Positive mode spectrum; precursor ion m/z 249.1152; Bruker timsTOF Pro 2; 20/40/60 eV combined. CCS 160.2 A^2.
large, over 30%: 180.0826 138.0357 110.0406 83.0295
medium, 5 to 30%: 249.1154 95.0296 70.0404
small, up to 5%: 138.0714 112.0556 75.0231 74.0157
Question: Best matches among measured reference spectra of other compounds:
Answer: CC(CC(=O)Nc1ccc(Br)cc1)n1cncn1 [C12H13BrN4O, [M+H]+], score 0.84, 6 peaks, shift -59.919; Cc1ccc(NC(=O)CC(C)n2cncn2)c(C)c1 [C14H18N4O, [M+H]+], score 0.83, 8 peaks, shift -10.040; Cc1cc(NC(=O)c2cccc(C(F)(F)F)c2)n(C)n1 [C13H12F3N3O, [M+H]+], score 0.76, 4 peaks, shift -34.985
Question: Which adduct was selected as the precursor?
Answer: [M+H]+
Question: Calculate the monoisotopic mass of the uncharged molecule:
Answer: 248.1073
Question: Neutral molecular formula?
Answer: C12H13FN4O
Question: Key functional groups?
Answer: amide; benzene ring; aryl fluoride
Question: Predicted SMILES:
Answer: CC(CC(=O)Nc1ccc(F)cc1)n1cncn1
